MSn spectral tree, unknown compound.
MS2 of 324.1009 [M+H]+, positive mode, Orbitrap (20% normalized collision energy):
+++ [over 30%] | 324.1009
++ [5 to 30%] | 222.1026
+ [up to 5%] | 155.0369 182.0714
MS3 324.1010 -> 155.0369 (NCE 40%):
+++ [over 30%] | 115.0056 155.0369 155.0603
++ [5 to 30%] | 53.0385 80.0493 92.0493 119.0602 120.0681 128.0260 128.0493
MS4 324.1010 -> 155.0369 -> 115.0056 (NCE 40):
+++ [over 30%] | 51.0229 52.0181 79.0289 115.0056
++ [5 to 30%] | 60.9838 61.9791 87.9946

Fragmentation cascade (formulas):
C17H15ClN5+ -(C10H7N3)-> C7H8ClN2+ -(C3H4)-> C4H4ClN2+
FORMULA: C17H14ClN5
SMILES: N#Cc1cc(N2CC(Cn3cc(Cl)cn3)C2)nc2ccccc12
